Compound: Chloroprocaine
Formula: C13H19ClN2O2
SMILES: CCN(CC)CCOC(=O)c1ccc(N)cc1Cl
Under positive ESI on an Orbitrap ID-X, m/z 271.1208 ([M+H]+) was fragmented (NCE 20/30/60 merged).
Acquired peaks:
# +++ (30-100%)
100.1119 154.0054
# ++ (5-30%)
44.0494 72.0805 126.0104 198.0319 271.1212
# + (0-5%)
144.0211
